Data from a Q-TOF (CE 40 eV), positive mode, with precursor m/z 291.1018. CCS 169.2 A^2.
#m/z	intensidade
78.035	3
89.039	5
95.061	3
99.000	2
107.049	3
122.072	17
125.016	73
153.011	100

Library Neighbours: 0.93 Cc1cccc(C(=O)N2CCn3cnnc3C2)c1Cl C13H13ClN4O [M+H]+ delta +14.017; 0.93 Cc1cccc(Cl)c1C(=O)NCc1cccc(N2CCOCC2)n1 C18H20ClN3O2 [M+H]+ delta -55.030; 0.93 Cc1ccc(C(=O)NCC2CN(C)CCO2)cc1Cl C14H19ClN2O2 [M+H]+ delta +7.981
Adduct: [M+H]+
Candidate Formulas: C8H19FN2O6S (-0.9 ppm), C16H15FO4 (-3.1 ppm), C14H15ClN4O (+3.7 ppm), C9H20FO7P (+5.0 ppm); 44 CHNOPSFCl formulas within 10 ppm
Formula: C14H15ClN4O
Fragments: 153.011 C8H6ClO+, 125.016 C7H6Cl+, 122.072 C6H8N3+, 89.039 C7H5+
Rdbe: 9
Smiles: Cc1cc(Cl)ccc1C(=O)NC1(c2nnc[nH]2)CCC1
